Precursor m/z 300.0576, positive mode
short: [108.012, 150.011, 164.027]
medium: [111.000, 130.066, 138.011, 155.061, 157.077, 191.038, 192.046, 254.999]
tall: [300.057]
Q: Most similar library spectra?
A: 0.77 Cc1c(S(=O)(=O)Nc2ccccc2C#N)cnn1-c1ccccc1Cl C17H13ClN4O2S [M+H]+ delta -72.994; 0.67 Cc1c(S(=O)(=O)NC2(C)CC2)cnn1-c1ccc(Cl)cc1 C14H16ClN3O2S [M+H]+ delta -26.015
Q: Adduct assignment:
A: [M+H]+
Q: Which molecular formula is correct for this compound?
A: C12H14ClN3O2S
Q: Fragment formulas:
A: 254.999 C10H8ClN2O2S+; 191.038 C10H8ClN2+; 157.077 C10H9N2+; 111.000 C6H4Cl+; 108.012 C2H6NO2S+
Q: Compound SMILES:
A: Cc1c(S(=O)(=O)N(C)C)cnn1-c1ccccc1Cl
Q: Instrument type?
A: Bruker timsTOF Pro 2
Q: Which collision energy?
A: stepped 20/40/60 eV
Q: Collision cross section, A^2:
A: 163.5
